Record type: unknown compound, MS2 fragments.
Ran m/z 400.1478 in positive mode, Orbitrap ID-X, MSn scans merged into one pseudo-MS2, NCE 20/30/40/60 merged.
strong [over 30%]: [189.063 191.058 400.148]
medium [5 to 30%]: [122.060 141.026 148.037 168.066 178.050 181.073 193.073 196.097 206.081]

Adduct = [M+H]+
Neutral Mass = 399.1406
Formula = C18H20F3N3O4
Rdbe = 9
Groups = amide, methoxy, benzene ring, pyrazole, trifluoromethyl
Smiles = COc1cc(NC(=O)Cn2nc(C(F)(F)F)c3c2CCC3)cc(OC)c1OC
